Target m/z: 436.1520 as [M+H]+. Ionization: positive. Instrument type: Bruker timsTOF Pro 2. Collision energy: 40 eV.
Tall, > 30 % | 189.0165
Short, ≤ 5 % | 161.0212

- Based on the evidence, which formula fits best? C18H24F3N3O4S
- Structural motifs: amide, sulfonamide, benzene ring, piperazine, trifluoromethyl
- Assigned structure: O=C(c1ccc(OC(F)(F)F)cc1)N1CCN(S(=O)(=O)N2CCCCCC2)CC1
- What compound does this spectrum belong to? 1-({4-[4-(trifluoromethoxy)benzoyl]piperazin-1-yl}sulfonyl)azepane
